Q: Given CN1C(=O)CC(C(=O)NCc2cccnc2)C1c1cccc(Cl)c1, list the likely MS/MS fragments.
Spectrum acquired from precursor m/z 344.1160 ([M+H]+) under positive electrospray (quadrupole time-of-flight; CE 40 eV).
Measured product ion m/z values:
Intense (> 30 %): 154.0425 [C8H9ClN+] | Moderate (5–30 %): 92.0500 [C6H6N+] 109.0767 [C6H9N2+] 135.0559 [C7H7N2O+] 151.0315 [C9H8Cl+] 163.0873 [C9H11N2O+] 210.0688 [C11H13ClNO+] | Faint (≤ 5 %): 115.0550 [C9H7+] 116.0626 [C9H8+] 125.0161 [C7H6Cl+] 177.0107 [C10H6ClO+] 191.0826 208.0534 [C11H11ClNO+]
CCS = 180.8
